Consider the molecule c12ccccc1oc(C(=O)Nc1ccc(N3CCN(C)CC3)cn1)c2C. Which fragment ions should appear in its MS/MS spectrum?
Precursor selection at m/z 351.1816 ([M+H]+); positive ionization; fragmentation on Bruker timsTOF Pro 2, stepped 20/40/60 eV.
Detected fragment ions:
strong (>30%): 159.045 [C10H7O2+] 351.182 [C20H23N4O2+]
medium (5-30%): 103.055 [C8H7+] 119.054 133.072 148.088 [C8H10N3+] 176.119 [C10H14N3+] 333.171 [C20H21N4O+]
Ion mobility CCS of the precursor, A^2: 191.2
